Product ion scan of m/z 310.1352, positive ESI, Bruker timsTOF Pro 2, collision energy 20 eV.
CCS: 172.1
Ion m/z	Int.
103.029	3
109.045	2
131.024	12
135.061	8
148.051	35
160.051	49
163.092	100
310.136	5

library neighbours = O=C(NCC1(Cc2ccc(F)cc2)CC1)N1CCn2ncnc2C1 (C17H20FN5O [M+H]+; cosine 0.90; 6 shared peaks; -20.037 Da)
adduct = [M+H]+
neutral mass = 309.1277
formula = C18H16FN3O
fragments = 163.092 C11H12F+, 160.051 C8H6N3O+, 148.051 C7H6N3O+
smiles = CC1CCN(C(=O)c2ccc(C#N)cn2)C1c1cccc(F)c1
name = 6-[2-(3-fluorophenyl)-3-methylpyrrolidine-1-carbonyl]pyridine-3-carbonitrile
